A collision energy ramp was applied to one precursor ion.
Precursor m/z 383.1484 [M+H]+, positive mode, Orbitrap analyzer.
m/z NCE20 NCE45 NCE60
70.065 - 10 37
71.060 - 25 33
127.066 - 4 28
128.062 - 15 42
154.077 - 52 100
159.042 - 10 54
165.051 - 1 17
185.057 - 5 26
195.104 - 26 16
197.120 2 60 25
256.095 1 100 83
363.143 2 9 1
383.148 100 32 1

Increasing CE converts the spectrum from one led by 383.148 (C18H19F4N4O+) to one led by 154.077 (C7H9FN3+).
1. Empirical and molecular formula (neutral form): C18H18F4N4O
2. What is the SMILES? Cc1ncnc(N2CCN(C(=O)Cc3cccc(C(F)(F)F)c3)CC2)c1F
